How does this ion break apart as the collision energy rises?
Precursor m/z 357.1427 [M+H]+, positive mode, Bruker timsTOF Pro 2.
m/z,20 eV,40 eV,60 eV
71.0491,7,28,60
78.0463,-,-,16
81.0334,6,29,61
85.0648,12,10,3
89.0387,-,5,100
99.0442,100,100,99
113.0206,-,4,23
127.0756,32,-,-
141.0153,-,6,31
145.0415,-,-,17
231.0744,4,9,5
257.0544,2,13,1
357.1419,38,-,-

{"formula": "C17H19F3N2O3", "smiles": "CCOC1CC(c2nc(-c3ccc(COCC(F)(F)F)cc3)no2)C1"}
